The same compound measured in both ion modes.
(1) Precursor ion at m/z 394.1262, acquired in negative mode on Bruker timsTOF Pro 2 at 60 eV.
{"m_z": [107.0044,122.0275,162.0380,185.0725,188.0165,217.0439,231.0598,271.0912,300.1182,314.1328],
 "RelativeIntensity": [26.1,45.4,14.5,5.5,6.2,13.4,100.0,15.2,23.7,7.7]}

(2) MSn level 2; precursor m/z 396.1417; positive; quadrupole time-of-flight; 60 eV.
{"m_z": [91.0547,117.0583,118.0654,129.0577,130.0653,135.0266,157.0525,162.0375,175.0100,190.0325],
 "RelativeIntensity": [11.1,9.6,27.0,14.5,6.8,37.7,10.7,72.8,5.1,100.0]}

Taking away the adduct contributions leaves 395.1335 from 394.1262 as [M-H]-; 395.1344 from 396.1417 as [M+H]+.
Top-ranked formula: C18H25N3O3S2. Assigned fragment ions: from the [M+H]+ precursor, 190.0325 C10H8NOS+; 175.0100 C9H5NOS+; 162.0375 C9H8NS+; 157.0525 C10H7NO+. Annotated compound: N-ethyl-N-{1-[4-(5-methylthiophen-2-yl)-1H-pyrrole-3-carbonyl]piperidin-4-yl}methanesulfonamide. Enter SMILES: CCN(C1CCN(C(=O)c2c[nH]cc2-c2ccc(C)s2)CC1)S(C)(=O)=O.
